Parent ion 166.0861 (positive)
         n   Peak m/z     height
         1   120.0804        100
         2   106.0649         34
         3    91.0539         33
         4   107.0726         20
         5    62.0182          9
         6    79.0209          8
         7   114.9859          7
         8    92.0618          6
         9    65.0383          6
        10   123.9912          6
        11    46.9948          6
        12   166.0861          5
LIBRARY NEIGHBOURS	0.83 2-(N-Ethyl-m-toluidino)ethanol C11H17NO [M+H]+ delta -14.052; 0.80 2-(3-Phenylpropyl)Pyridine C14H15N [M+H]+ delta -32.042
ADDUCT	[M+H]+
FORMULA	C9H11NO2
FRAGMENTS	120.0804 C8H10N+; 107.0726 C7H9N+; 106.0649 C7H8N+; 92.0618 C7H8+; 91.0539 C7H7+
SMILES	Cc1ccc(NCC(=O)O)cc1
NAME	p-Tolylamino-acetic acid
INSTRUMENT	Orbitrap ID-X
COLLISION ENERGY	NCE 20/30/60 merged
